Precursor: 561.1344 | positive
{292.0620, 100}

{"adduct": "[2M+Na]+", "formula": "C12H15NO4S", "instrument": "Bruker timsTOF Pro 2", "collision_energy": "20 eV", "ccs": "223.7"}
